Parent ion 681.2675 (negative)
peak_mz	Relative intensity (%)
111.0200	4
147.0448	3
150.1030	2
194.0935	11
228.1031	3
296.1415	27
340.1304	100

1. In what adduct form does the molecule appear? [2M-H]-
2. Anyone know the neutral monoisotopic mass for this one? 341.1376
3. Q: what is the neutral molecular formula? C18H19N3O4
4. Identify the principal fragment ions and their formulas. 340.1304 C18H18N3O4-; 296.1415 C17H18N3O2-; 194.0935 C9H12N3O2-; 111.0200 C4H3N2O2-
5. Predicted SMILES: O=C(O)c1cnn(C2CCN(C(=O)C3COc4ccccc43)CC2)c1
6. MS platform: Bruker timsTOF Pro 2
7. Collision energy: 40 eV
8. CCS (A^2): 259.3
